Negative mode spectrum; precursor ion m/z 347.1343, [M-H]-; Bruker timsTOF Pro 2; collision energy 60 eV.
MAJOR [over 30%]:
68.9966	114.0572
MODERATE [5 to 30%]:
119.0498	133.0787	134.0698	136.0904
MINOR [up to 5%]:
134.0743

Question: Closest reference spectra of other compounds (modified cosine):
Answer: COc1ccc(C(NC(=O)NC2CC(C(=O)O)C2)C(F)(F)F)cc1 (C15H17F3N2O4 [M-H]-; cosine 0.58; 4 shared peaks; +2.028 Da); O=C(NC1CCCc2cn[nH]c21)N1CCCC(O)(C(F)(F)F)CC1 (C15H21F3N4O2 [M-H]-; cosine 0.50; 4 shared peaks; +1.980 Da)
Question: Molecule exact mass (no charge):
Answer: 348.1409
Question: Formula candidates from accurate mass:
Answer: C10H25ClN4O7 (+1.1 ppm), C14H19F3N4O3 (+1.9 ppm), C10H21N8O4P (-2.2 ppm), C13H25N4O3PS (+8.8 ppm), C13H27Cl2FN2O3 (+9.5 ppm); 73 CHNOPSFCl formulas within 10 ppm
Question: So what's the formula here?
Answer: C14H19F3N4O3
Question: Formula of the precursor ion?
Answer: C14H18F3N4O3-
Question: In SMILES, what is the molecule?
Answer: Cc1nn(C)c(C)c1C(NC(=O)NC1CC(C(=O)O)C1)C(F)(F)F
